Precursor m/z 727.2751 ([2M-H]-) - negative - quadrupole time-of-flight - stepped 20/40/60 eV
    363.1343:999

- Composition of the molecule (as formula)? C21H20N2O4
- Fragment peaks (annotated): 363.1343 C21H19N2O4-
